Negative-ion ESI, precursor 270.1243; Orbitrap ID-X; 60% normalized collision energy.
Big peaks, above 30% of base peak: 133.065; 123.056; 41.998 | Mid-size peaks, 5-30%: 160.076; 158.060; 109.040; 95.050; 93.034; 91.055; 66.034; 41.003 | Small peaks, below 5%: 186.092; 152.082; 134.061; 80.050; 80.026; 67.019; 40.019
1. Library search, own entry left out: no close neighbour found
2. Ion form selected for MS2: [M-H]-
3. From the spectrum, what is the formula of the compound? C15H17N3O2
4. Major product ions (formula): 133.065 C9H9O-; 123.056 C6H7N2O-; 41.998 CNO-
5. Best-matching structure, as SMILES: Cc1ccc(C(=O)N2CCC(c3cc(O)[nH]n3)C2)cc1
6. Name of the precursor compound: 3-[1-(4-methylbenzoyl)pyrrolidin-3-yl]-1H-pyrazol-5-ol
